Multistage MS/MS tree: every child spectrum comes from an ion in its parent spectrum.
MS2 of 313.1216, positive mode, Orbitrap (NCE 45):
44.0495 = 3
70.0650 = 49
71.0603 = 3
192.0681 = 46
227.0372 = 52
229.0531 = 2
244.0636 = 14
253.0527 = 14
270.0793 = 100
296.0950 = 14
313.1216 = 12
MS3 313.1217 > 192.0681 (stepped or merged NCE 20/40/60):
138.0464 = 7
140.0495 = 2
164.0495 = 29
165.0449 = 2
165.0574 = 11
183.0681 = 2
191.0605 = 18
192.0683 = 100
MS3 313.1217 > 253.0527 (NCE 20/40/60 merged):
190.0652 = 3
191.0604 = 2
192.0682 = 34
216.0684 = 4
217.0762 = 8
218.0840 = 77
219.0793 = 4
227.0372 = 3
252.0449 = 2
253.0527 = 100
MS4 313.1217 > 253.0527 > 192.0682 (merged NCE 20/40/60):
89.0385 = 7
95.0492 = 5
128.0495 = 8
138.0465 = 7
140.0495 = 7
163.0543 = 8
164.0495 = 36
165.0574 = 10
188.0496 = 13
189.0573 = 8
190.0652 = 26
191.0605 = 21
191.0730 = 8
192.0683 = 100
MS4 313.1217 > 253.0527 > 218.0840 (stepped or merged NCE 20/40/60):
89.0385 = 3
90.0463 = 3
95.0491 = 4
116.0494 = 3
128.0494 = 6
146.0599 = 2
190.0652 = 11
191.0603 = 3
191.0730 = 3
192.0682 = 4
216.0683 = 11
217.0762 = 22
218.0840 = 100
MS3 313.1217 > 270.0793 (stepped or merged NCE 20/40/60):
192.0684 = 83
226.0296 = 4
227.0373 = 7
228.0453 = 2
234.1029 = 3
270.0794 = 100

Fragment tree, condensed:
C17H18ClN4+ -(C4H10ClN2)-> C13H8N2+
C17H18ClN4+ -(C2H8N2)-> C15H10ClN2+ -(C2H2Cl)-> C13H8N2+
C17H18ClN4+ -(C2H8N2)-> C15H10ClN2+ -(Cl)-> C15H10N2+
C17H18ClN4+ -(C2H5N)-> C15H13ClN3+
Adduct: [M+H]+
Formula: C17H17ClN4
Smiles: N1(C2=Nc3cc(Cl)ccc3Nc3ccccc32)CCNCC1
Name: N-Desmethylclozapine
